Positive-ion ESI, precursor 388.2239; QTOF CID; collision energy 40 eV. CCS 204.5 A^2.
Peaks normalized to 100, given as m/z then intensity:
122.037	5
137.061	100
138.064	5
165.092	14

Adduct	[M+H]+
Neutral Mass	387.2158
Precursor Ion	C21H30N3O4+
Fragments	165.092 C10H13O2+; 137.061 C8H9O2+
Formula	C21H29N3O4
Rdbe	9
Groups	methoxy; tertiary amine; benzene ring; piperidine
Smiles	CCOc1ccc(CN2CCC(OC)(c3nc(C4CC4)no3)CC2)cc1OC
